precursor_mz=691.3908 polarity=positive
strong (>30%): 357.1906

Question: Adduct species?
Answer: [2M+Na]+
Question: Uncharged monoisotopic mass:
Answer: 334.2005
Question: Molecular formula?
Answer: C17H26N4O3
Question: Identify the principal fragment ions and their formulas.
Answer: 357.1906 C17H26N4NaO3+
Question: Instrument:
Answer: Bruker timsTOF Pro 2
Question: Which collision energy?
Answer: 20/40/60 eV combined
Question: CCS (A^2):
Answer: 271.4
